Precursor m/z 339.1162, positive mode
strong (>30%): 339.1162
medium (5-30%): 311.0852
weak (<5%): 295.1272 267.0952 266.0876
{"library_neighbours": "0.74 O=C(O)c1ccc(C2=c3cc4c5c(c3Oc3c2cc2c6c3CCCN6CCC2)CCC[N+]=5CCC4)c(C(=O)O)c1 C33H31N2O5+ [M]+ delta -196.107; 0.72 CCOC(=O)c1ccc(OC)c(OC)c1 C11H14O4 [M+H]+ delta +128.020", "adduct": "[M+H]+", "neutral_mass": "338.1089", "formula": "C19H18N2O2S", "class": "Organonitrogen compounds / Amines", "smiles": "CCOC(=O)c1ccc(N(C)c2csc(-c3ccccc3)n2)cc1", "name": "Neuropathiazol", "instrument": "Orbitrap ID-X", "collision_energy": "NCE 20"}
